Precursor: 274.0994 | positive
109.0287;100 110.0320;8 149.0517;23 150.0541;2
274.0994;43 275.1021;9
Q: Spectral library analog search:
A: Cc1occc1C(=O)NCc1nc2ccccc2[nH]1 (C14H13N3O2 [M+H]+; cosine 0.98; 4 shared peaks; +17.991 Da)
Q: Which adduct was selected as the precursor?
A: [M+H]+
Q: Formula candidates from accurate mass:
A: C8H18Cl2FN5 (-0.8 ppm), C8H20ClN3O3S (+2.7 ppm), C14H12FN3O2 (+2.8 ppm), C17H11N3O (+7.0 ppm), C11H16FN3O2S (-9.5 ppm); 26 CHNOPSFCl formulas within 10 ppm
Q: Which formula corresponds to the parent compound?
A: C14H12FN3O2
Q: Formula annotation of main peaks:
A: 149.0517 C8H6FN2+; 109.0287 C6H5O2+
Q: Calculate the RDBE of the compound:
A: 10
Q: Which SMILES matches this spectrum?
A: N(Cc1nc2cc(F)ccc2[nH]1)C(=O)c1ccoc1C
Q: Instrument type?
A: Bruker timsTOF Pro 2
Q: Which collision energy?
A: 20 eV
Q: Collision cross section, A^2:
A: 162.2
